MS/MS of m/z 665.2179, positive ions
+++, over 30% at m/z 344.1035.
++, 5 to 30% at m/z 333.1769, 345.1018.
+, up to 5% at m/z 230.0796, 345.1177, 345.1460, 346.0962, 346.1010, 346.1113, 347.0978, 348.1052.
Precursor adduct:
[2M+Na]+
Molecular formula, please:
C15H19N3O3S
Anyone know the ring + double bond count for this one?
8
List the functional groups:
amide; methoxy; thioether; benzene ring; imidazole
Best-matching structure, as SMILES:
COc1ccc(OC)c(NC(=O)C(C)Sc2nccn2C)c1
Instrument:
Bruker timsTOF Pro 2
Energy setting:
20 eV
CCS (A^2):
243.6
